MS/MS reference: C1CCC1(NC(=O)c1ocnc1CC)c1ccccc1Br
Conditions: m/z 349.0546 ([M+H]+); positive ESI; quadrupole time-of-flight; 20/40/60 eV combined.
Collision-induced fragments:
# strong (above 30% of base peak)
141.067, 349.055
# medium (5-30%)
79.018, 96.045, 98.060, 129.070, 130.078
# weak (below 5%)
83.037, 115.055, 124.040, 321.025
CCS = 177.4
